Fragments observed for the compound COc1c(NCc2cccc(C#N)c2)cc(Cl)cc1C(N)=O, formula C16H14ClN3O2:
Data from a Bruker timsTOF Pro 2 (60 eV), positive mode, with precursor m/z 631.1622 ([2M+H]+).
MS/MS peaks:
116.0493 (1.000)
CCS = 227.0
